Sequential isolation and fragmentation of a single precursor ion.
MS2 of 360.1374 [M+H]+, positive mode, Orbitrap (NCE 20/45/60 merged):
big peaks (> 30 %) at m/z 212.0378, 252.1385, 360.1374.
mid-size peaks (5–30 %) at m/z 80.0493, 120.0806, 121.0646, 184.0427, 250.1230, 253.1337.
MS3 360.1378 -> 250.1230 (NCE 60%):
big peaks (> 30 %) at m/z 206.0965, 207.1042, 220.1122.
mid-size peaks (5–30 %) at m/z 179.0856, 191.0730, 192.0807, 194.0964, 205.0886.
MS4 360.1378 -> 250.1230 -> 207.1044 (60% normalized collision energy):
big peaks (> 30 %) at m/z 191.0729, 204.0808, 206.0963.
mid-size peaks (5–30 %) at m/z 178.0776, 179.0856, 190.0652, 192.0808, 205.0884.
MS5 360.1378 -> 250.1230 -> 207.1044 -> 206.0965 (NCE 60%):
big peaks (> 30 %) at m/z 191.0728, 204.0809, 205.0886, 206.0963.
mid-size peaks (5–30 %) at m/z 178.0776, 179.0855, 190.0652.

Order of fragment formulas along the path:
C18H22N3O3S+ -(CH6N2O2S)-> C17H16NO+ -(C2H3O)-> C15H13N+ -(H)-> C15H12N+
FORMULA: C18H21N3O3S
SMILES: Cc1cc(S(N)(=O)=O)cc(C(=O)N2CCCC2c2ccncc2)c1C
NAME: 3,4-dimethyl-5-[2-(pyridin-4-yl)pyrrolidine-1-carbonyl]benzene-1-sulfonamide
